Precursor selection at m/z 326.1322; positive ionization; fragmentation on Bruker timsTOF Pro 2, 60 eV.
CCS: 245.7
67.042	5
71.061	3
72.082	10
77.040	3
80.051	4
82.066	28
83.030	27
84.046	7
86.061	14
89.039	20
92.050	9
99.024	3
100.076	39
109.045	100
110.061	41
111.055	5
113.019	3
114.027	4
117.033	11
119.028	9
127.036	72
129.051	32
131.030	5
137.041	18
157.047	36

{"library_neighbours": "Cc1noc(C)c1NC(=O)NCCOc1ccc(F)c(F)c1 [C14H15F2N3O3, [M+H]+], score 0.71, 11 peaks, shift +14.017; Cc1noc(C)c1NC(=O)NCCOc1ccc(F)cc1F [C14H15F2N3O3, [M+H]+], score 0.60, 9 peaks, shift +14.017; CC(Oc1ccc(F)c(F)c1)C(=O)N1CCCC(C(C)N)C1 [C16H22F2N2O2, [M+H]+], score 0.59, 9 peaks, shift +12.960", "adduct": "[M+H]+", "formula": "C15H17F2N3O3", "fragments": "157.047 C8H7F2O+; 129.051 C7H7F2+; 127.036 C7H5F2+; 109.045 C7H6F+; 82.066 C5H8N+", "smiles": "CCc1onc(C)c1NC(=O)NCCc1c(F)cc(O)cc1F"}
